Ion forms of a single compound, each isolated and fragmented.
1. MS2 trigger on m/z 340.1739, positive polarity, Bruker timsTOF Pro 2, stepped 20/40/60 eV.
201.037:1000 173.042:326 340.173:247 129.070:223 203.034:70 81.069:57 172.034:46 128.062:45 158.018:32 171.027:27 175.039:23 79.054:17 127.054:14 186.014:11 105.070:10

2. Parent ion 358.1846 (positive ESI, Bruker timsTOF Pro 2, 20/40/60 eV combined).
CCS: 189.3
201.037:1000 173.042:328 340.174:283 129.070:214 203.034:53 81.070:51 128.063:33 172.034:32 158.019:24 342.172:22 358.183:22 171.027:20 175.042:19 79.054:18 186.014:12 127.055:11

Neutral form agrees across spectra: 357.1772 from 340.1739 as [M+H-H2O]+, 357.1773 from 358.1846 as [M+H]+.
{"formula": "C21H27NO2S", "fragments": "from the [M+H]+ precursor, 340.174 C21H26NOS+; 201.037 C12H9OS+; 173.042 C11H9S+; 172.034 C11H8S+; 81.070 C6H9+", "smiles": "Cc1ccc(-c2ccsc2C(=O)NCCCC2CCCCC2O)cc1"}
